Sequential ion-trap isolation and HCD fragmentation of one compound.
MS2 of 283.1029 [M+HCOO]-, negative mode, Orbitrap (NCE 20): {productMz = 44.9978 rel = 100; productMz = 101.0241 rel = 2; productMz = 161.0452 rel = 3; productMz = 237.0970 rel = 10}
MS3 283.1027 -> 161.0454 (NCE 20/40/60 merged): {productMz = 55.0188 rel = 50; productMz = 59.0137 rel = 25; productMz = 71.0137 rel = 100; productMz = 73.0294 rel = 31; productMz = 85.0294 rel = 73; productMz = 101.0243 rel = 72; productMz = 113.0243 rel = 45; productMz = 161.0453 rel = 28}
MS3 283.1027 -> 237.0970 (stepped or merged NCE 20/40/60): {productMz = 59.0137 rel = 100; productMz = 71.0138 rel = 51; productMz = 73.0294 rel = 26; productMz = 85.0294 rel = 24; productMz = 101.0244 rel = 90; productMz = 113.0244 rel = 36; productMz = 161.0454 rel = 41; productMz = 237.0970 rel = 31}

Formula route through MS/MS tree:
C10H19O9- -(C4H10O4)-> C6H9O5-
C10H19O9- -(CH2O2)-> C9H17O7-
Question: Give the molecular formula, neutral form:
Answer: C9H18O7
Question: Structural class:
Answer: Organooxygen compounds
Question: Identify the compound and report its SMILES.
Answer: CC(O)COC1OC(CO)C(O)C(O)C1O
